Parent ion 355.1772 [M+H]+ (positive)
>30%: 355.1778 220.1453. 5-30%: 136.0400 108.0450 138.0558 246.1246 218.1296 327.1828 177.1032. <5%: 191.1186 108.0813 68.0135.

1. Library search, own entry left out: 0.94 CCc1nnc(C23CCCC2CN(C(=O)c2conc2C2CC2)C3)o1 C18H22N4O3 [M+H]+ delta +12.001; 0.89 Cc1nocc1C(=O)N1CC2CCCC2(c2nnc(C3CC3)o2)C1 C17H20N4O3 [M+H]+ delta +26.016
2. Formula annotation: C19H22N4O3
3. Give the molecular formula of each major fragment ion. 327.1828 C18H23N4O2+, 246.1246 C13H16N3O2+, 220.1453 C12H18N3O+, 218.1296 C12H16N3O+, 177.1032 C10H13N2O+, 138.0558 C7H8NO2+, 136.0400 C7H6NO2+, 108.0450 C6H6NO+
4. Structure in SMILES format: O=C(c1conc1C1CC1)N1CC2CCCC2(c2nnc(C3CC3)o2)C1
5. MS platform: Bruker timsTOF Pro 2
6. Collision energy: stepped 20/40/60 eV
7. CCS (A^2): 185.8
